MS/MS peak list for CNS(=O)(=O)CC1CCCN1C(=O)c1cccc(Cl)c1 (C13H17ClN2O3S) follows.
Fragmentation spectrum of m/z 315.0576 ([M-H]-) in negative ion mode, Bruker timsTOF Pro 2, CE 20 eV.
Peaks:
(63.963,4) | (64.972,3) | (93.997,100) | (220.053,29) | (222.069,24)
(315.058,86)
CCS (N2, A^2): 170.5
